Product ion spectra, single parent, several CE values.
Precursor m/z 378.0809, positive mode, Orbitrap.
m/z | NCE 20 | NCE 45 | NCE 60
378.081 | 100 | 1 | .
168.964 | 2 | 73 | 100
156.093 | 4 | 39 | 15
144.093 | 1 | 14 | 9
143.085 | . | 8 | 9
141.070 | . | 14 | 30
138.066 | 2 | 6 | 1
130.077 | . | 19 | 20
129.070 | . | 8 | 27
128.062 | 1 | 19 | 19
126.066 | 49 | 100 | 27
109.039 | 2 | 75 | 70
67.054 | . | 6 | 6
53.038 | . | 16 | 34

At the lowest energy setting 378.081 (C17H21BrN3O2+) is the base peak; at the highest, 168.964 (C7H6Br+) is.
{"adduct": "[M+H]+", "fragments": "168.964 C7H6Br+, 156.093 C12H12+, 144.093 C11H12+, 141.070 C11H9+, 130.077 C10H10+, 129.070 C10H9+, 126.066 C5H8N3O+, 109.039 C5H5N2O+", "formula": "C17H20BrN3O2", "smiles": "Brc1cccc(C2(CNc3nnc(C4CC4)o3)CCOCC2)c1"}
